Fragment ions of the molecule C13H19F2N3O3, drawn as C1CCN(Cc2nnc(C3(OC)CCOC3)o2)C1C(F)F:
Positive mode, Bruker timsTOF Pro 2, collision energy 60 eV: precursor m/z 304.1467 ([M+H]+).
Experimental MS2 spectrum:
134.0780 (100) C6H10F2N+; 92.0304 (15) C3H4F2N+; 83.0726 (14) C5H9N+; 94.0646 (4) C6H8N+; 77.0193 (4) C3H3F2+; 85.0444 (3) C5H6F+; 106.0466 (3) C4H6F2N+; 114.0710 (3) C6H9FN+; 92.0490 (2) C6H6N+; 82.0650 (2) C5H8N+
CCS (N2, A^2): 169.8
